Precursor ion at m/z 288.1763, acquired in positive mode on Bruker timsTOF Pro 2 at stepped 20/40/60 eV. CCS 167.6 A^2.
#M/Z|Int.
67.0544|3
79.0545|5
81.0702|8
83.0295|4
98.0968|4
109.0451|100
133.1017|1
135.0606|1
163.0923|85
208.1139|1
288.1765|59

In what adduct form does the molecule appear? [M+H-H2O]+. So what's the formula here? C18H24FNO2. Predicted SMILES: O=C(NCC1CCCC1O)C1(c2cccc(F)c2)CCCC1. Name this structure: 1-(3-fluorophenyl)-N-[(2-hydroxycyclopentyl)methyl]cyclopentane-1-carboxamide.
